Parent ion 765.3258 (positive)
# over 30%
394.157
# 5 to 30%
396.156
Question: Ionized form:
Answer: [2M+Na]+
Question: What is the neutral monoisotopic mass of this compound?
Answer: 371.1667
Question: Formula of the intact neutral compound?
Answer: C20H25N3O2S
Question: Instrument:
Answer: Bruker timsTOF Pro 2
Question: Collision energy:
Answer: 40 eV
Question: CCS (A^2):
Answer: 272.8
